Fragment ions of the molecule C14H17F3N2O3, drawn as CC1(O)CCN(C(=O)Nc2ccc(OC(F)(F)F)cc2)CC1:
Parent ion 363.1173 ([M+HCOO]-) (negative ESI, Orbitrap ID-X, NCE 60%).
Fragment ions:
84.9901|100
176.0321|31
57.0340|30
44.9977|27
69.0340|11
114.0919|8
98.0606|7
41.0028|5
